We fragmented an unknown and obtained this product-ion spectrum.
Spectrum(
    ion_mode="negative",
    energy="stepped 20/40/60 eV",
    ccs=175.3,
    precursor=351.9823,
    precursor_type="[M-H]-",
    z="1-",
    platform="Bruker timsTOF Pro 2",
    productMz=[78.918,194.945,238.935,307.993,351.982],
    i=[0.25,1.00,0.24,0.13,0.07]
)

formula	C14H12BrNO5
smiles	c1cc2oc(C(=O)N3CCOCC3C(=O)O)cc2cc1Br
